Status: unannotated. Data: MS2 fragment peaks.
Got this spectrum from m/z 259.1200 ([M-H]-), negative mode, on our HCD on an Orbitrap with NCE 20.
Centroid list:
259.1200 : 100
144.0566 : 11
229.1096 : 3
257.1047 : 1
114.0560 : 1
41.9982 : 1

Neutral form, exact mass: 260.1273. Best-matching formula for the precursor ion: C13H15N4O2-. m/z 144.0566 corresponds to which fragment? C8H6N3-. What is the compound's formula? C13H16N4O2. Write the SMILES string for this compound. c12cc(C(=O)NC(CC)CO)ccc1c(N)ncn2.
